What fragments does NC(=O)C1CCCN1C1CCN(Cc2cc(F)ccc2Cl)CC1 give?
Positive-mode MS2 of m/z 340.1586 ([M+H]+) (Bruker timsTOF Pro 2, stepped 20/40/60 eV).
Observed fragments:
'107.030': 31
'141.103': 33
'143.006': 1000
'172.033': 56
'226.080': 705
'340.159': 757
CCS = 171.1
